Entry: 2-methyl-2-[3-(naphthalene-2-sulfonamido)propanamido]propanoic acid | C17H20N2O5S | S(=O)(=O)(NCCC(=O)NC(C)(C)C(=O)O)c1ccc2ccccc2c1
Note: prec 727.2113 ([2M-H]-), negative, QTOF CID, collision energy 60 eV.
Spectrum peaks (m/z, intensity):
m/z = 206.028; 156.067; 144.067; 142.069; 102.057
abundance = 100; 84; 5; 3; 10
annotation = C10H8NO2S-; C7H10NO3-; C6H10NO3-; -; C4H8NO2-
